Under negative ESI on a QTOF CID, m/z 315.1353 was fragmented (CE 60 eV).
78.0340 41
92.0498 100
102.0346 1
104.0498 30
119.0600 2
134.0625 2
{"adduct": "[M-H]-", "formula": "C17H20N2O4", "fragments": "104.0498 C7H6N-, 92.0498 C6H6N-, 78.0340 C5H4N-", "smiles": "O=C(O)C(Cc1ccncc1)NC(=O)C12CC1COC21CCC1"}
